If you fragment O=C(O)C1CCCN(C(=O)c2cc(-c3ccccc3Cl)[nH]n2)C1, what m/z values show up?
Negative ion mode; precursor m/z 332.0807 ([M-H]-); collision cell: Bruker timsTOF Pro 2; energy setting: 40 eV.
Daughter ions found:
{121.0647, 34} {128.0718, 22} {135.9958, 71} {141.0457, 195} {177.0225, 1000} {179.0711, 31} {202.0176, 98} {220.0285, 202} {242.0484, 61} {288.0907, 939} {332.0821, 59}
